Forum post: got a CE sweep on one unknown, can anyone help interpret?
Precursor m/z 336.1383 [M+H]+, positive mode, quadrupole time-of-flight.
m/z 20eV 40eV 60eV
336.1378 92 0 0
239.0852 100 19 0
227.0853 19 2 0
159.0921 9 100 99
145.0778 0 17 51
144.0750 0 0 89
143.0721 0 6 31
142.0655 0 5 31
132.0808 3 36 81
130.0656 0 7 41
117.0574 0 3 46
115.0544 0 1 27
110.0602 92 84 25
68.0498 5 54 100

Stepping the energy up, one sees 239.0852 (C11H15N2O2S+) lose its lead to 68.0498 (C4H6N+).
Formula: C16H21N3O3S
Smiles: Cc1noc(C)c1CNc1cccc2c1CCN(S(C)(=O)=O)C2
Name: N-[(3,5-dimethyl-1,2-oxazol-4-yl)methyl]-2-methanesulfonyl-1,2,3,4-tetrahydroisoquinolin-5-amine
